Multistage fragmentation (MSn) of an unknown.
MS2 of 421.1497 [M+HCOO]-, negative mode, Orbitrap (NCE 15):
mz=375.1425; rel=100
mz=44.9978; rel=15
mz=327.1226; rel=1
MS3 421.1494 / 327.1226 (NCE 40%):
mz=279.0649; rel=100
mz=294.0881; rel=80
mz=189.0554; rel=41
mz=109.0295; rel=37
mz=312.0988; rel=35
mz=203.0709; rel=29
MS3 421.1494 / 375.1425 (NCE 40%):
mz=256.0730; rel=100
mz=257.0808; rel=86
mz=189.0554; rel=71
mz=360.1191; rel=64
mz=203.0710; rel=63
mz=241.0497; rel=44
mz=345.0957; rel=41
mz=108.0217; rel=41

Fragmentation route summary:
C21H25O9-, minus C2H6O4 gives C19H19O5-
C21H25O9-, minus CH2O2 gives C20H23O7-
So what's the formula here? C20H24O7. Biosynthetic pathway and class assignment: Shikimates and Phenylpropanoids > Lignans > Arylnaphthalene and aryltetralin lignans. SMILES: COc1cc(C2c3cc(O)c(OC)cc3CC(O)(CO)C2CO)ccc1O. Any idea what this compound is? Cycloolivil. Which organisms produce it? Cerbera manghas, Olea capensis, Stereospermum kunthianum and others.
